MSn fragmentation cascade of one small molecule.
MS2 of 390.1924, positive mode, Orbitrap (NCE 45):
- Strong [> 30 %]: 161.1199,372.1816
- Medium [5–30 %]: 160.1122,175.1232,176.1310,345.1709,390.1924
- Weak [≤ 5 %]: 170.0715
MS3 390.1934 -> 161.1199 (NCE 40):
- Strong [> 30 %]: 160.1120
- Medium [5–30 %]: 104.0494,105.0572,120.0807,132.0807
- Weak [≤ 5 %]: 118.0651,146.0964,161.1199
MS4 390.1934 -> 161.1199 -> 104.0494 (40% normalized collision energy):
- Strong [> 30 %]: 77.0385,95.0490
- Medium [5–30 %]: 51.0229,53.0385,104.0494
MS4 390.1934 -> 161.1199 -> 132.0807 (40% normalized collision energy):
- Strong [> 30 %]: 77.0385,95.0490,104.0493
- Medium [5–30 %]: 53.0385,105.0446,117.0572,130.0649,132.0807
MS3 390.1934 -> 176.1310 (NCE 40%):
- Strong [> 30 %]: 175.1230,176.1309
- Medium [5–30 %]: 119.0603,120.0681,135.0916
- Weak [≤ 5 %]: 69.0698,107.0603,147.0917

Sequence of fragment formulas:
C22H24N5O2+ -(C11H9N4O2)-> C11H15N+ -(C4H9)-> C7H6N+
C22H24N5O2+ -(C11H9N4O2)-> C11H15N+ -(C2H5)-> C9H10N+
C22H24N5O2+ -(C11H8N3O2)-> C11H16N2+
1. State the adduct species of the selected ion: [M+H]+
2. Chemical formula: C22H23N5O2
3. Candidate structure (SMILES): O=C(O)c1ccccc1Nc1ccnc(Nc2ccc(N3CCCCC3)cc2)n1
